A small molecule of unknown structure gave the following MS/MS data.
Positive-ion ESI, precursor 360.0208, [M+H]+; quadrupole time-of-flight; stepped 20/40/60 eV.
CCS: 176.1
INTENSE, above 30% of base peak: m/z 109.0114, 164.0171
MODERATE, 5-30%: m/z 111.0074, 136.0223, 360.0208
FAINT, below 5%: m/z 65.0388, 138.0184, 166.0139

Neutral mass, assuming [M+H]+: 360.0208 - 1.0073 = 359.0135 Da.
137 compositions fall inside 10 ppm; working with C16H10ClN3O3S (+1.1 ppm; RDBE 13).
Which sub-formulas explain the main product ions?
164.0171 C8H6NOS+, loss of C8H5ClN2O2
136.0223 C7H6NS+, loss of C9H5ClN2O3
Result: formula C16H10ClN3O3S, SMILES c1cccc(Cl)c1-c1noc(=O)n1Cc1coc(-c2cccs2)n1
